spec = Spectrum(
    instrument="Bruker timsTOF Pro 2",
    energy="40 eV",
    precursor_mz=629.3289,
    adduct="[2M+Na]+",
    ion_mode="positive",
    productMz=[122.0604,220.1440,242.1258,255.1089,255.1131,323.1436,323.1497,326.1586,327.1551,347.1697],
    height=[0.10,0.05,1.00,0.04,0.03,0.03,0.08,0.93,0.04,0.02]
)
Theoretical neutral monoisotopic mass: 303.1695. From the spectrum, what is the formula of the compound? C15H21N5O2. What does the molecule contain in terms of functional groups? amide, tertiary amine, piperazine. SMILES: Cc1noc(C2CN(C(=O)c3ccc(C)n3C)CCN2C)n1.
